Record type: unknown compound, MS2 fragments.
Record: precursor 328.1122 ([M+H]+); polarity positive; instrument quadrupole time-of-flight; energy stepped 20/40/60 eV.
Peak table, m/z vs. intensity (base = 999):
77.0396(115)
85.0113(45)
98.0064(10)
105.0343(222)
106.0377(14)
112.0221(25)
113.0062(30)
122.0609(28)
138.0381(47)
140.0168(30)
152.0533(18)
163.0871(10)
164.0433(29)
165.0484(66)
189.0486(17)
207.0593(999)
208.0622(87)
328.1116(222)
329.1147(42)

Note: [M+H]+ assumed; M = 328.1122 - 1.0073 = 327.1049 Da.
Against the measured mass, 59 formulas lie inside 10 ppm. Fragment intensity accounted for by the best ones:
C8H19FN7O2PS +2.0 ppm, 97%
C17H17N3O2S +2.4 ppm, 95%
C10H14FN9OS +7.1 ppm, 97%
Equal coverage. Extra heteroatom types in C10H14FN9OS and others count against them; C17H17N3O2S stands (+2.4 ppm, RDBE 11).
Which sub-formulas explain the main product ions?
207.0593 C10H11N2OS+, loss of C7H7NO
165.0484 C8H9N2S+, loss of C9H9NO2
105.0343 C7H5O+, loss of C10H13N3OS; benzoyl
77.0396 C6H5+, loss of C11H13N3O2S; phenyl
Annotation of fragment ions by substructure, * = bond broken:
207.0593 *CC(C)c1nc(-c2cnoc2C)cs1
105.0343 *C(=O)c1ccccc1
77.0396 *c1ccccc1
Verdict: Cc1oncc1-c1csc(C(C)CNC(=O)c2ccccc2)n1 (formula C17H17N3O2S).
